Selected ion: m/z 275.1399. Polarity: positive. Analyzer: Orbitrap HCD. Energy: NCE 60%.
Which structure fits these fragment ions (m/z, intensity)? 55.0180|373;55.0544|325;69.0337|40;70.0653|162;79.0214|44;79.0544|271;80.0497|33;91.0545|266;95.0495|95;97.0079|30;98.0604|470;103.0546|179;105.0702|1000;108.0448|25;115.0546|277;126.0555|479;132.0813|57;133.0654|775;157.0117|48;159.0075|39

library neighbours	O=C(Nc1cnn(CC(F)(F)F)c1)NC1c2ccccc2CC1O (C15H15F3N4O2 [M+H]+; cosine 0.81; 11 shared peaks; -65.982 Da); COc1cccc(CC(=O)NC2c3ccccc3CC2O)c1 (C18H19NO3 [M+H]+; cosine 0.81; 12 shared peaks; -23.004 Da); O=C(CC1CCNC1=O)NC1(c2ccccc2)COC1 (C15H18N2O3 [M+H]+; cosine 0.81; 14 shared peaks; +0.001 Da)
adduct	[M+H]+
formula	C15H18N2O3
diagnostic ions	91.0545 = benzyl/tropylium
smiles	O=C1CC(C(=O)NC2c3ccccc3CC2O)CCN1
